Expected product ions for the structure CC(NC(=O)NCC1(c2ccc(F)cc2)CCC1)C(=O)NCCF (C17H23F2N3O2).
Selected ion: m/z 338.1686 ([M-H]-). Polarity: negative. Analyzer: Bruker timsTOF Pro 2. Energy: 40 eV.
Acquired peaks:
mass/charge|I
319.167|0.049
275.118|0.134
247.087|0.202
133.080|1.000
113.072|0.874
CCS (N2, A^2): 180.9
